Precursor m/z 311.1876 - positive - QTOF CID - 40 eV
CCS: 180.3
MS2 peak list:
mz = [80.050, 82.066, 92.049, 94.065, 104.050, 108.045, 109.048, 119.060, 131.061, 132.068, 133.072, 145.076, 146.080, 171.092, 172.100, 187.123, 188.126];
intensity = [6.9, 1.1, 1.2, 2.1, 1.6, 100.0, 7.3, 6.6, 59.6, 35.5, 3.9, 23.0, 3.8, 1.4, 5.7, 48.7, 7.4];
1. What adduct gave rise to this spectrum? [M+H]+
2. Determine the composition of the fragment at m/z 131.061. C8H7N2+
3. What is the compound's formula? C18H22N4O
4. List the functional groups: amide, benzene ring, imidazole
5. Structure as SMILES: c1cccc2[nH]c(C(CC(C)C)NC(=O)c3cccn3C)nc12
